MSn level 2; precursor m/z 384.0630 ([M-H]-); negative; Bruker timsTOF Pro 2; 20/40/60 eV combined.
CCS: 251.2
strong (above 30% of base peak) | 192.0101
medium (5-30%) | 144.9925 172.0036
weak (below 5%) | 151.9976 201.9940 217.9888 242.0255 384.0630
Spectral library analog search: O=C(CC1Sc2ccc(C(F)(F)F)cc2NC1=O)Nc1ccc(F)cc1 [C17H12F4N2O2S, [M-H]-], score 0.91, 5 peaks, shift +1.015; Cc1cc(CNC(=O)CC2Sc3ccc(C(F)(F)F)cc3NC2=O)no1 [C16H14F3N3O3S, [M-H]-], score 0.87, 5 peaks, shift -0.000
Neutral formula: C16H14F3N3O3S
Q: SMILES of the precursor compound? Cc1cc(CNC(=O)CC2Sc3ccc(C(F)(F)F)cc3NC2=O)on1
